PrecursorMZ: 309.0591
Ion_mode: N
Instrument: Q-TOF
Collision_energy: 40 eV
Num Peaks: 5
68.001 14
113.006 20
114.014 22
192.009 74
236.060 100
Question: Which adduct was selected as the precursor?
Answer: [M-H]-
Question: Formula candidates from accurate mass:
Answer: C13H15ClN4OS (+2.8 ppm), C15H15FO4S (-3.6 ppm), C8H15ClF4N4S (+7.0 ppm), C14H10N6OS (+8.7 ppm); 69 CHNOPSFCl formulas within 10 ppm
Question: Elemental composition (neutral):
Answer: C13H15ClN4OS
Question: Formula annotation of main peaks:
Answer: 114.014 C3H4N3S-
Question: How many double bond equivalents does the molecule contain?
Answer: 8
Question: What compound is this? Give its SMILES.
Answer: Cc1nnc(NC(=O)C(c2ccc(Cl)cc2)N(C)C)s1
